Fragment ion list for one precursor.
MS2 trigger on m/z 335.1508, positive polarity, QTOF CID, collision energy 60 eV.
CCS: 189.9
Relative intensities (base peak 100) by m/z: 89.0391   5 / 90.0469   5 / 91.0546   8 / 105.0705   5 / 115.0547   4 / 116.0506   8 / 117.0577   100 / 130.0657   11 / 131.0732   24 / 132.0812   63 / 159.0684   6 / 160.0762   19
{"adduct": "[M+H]+", "neutral_mass": "334.1430", "precursor_ion": "C19H19N4O2+", "fragments": "160.0762 C10H10NO+; 132.0812 C9H10N+; 131.0732 C9H9N+; 130.0657 C9H8N+; 117.0577 C8H7N+; 116.0506 C8H6N+; 90.0469 C7H6+; 89.0391 C7H5+", "formula": "C19H18N4O2", "rdbe": "13", "groups": "ester, benzene ring, pyridine", "smiles": "Cc1ccc(C(=O)Oc2ccc(-c3ncn(C)n3)cc2)c(C2CC2)n1"}
